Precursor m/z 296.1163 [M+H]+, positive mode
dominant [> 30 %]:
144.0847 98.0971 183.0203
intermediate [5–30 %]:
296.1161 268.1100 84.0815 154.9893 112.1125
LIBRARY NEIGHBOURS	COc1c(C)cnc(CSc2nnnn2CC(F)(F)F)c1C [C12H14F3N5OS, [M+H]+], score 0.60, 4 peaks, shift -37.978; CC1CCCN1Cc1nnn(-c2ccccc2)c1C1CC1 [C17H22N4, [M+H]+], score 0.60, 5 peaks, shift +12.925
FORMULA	C10H16F3N5S
FRAGMENTS	144.0847 C7H14NS+; 112.1125 C7H14N+; 98.0971 C6H12N+; 84.0815 C5H10N+
SMILES	FC(F)(F)Cn1nnnc1SCCN1CCCCC1
INSTRUMENT	Bruker timsTOF Pro 2
COLLISION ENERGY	20 eV
CCS	157.5
